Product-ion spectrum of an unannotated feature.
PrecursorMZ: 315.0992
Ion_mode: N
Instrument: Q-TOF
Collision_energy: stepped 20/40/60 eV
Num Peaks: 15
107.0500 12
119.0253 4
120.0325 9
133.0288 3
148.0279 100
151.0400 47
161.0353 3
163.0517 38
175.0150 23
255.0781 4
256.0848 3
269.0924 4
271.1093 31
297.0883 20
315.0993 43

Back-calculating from [M-H]-, 315.0992 + 1.0073 yields a neutral mass of 316.1065 Da.
Entry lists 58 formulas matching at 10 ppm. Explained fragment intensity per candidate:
C9H16N8O3S -0.4 ppm, 100%
C16H16N2O5 +1.8 ppm, 100%
C10H17N6O4P +5.0 ppm, 100%
Candidate C16H16N2O5 preferred (+1.8 ppm, RDBE 10); candidates such as C9H16N8O3S achieve the same coverage only with more heteroatom kinds.
Assign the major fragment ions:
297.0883 C16H13N2O4-, loss of water (H2O)
271.1093 C15H15N2O3-, loss of carbon dioxide (CO2)
269.0924 C15H13N2O3-, loss of formic acid (or H2O + CO) (CH2O2)
175.0150 C8H3N2O3-, loss of C8H12O2
163.0517 C8H7N2O2-, loss of C8H8O3
151.0400 C8H7O3-, loss of C8H8N2O2
148.0279 C7H4N2O2-, loss of C9H11O3
119.0253 C6H3N2O-, loss of C10H12O4
107.0500 C7H7O-, loss of C9H8N2O4
Everything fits 6-[(3-methyl-2-oxo-2,3-dihydro-1,3-benzoxazol-6-yl)carbamoyl]cyclohex-3-ene-1-carboxylic acid, C16H16N2O5, SMILES Cn1c(=O)oc2cc(NC(=O)C3CC=CCC3C(=O)O)ccc21.
No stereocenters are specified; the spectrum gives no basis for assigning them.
